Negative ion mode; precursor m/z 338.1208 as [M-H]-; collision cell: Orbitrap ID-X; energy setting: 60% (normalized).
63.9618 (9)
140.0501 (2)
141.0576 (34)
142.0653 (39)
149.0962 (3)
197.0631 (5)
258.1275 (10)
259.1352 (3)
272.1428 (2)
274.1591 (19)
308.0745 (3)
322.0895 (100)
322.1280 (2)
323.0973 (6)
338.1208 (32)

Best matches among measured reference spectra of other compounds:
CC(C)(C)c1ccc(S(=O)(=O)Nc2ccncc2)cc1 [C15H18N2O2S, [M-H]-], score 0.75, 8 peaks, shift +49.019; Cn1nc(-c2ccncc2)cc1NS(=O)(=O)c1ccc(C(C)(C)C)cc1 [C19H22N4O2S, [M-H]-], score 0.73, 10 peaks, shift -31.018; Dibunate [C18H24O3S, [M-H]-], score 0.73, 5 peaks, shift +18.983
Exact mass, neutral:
339.1293
Which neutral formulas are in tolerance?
C10H19F2N7O2S (-2.4 ppm), C11H20F2N5O3P (+2.6 ppm), C12H17N7O5 (-3.1 ppm), C20H21NO2S (-3.6 ppm), C11H23FN5O2PS (-3.9 ppm); 31 CHNOPSFCl formulas within 5 ppm
Neutral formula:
C20H21NO2S
Determine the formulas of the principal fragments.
323.0973 C19H17NO2S-, 322.0895 C19H16NO2S-, 142.0653 C10H8N-, 141.0576 C10H7N-, 63.9618 O2S-
Losses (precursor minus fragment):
CH3 (a methyl radical) to 323.0973
RDB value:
11
Elucidated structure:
CC(C)(C)c1ccc(S(=O)(=O)Nc2ccc3ccccc3c2)cc1
